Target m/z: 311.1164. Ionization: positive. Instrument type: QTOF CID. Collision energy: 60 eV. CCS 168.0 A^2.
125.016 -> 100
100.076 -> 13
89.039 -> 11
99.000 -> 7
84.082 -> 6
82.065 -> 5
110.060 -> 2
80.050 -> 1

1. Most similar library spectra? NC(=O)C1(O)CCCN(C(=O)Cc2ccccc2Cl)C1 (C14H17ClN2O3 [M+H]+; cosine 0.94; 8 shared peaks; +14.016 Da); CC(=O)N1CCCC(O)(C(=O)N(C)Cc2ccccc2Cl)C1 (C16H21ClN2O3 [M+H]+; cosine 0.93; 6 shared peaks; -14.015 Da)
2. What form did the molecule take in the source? [M+H]+
3. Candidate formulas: C8H19ClN8OS (+0.1 ppm), C12H20ClFN2O4 (-1.4 ppm), C15H19ClN2O3 (+2.3 ppm), C8H16ClFN8O2 (+7.2 ppm); 45 CHNOPSFCl formulas within 10 ppm
4. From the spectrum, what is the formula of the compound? C15H19ClN2O3
5. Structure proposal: CC(=O)N1CCCC(O)(C(=O)NCc2ccccc2Cl)C1
